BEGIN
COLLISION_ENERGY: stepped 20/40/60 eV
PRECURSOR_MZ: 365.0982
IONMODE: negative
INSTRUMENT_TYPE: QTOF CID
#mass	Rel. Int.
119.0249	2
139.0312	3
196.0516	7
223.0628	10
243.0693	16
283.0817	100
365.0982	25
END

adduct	[M-H]-
formula	C15H13F3N6O2
smiles	FC(F)(F)C1(c2nc(-c3ccccn3)no2)CCN(Cc2cnon2)C1
